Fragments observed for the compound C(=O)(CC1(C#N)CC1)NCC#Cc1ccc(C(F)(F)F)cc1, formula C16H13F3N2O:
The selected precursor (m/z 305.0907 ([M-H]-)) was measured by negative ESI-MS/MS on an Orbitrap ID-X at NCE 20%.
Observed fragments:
strong (>30%): 106.029 [C6H4NO-] 169.026 [C9H4F3-] 257.089 [C15H11F2N2-] 258.073 [C15H10F2NO-] 277.095 [C15H12F3N2-] 305.088 [C16H12F3N2O-]
medium (5-30%): 237.064 249.064 [C13H8F3N2-] 285.084 [C16H11F2N2O-]
